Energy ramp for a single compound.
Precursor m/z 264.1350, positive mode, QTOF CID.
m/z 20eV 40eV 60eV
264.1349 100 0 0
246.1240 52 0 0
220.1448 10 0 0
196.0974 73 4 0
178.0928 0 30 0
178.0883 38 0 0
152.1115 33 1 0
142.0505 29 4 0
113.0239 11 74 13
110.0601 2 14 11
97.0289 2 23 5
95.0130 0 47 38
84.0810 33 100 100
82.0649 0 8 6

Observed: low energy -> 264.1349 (C13H18N3O3+) base peak; high energy -> 84.0810 (C5H10N+) base peak.
1. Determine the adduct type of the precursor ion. [M+H]+
2. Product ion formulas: 246.1240 C13H16N3O2+, 220.1448 C12H18N3O+, 196.0974 C10H14NO3+, 178.0883 C10H12NO2+, 142.0505 C6H8NO3+, 113.0239 C5H5O3+, 110.0601 C6H8NO+, 97.0289 C5H5O2+
3. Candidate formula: C13H17N3O3
4. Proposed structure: C1C(n2cccn2)CCCN1C(=O)C1(C(=O)O)CC1
